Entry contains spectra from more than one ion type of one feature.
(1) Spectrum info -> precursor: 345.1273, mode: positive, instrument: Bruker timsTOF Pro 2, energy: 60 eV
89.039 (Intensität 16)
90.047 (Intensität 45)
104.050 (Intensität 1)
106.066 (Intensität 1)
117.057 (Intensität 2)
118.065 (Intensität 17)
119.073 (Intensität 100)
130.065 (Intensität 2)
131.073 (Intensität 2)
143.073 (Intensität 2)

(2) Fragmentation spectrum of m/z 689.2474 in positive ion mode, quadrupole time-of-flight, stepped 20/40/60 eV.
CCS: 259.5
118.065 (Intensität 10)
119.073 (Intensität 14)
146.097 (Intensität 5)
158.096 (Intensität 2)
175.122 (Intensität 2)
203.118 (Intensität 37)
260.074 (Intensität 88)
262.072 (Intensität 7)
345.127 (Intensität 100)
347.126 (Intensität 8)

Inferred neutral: 344.1200 from 345.1273 as [M+H]+; 344.1201 from 689.2474 as [2M+H]+
1. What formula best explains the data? C18H20N2O3S
2. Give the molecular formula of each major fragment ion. from the [M+H]+ precursor, 119.073 C8H9N+, 118.065 C8H8N+, 90.047 C7H6+, 89.039 C7H5+
3. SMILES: O=C(CNc1cccc(CS(=O)(=O)c2ccccc2)c1)NC1CC1
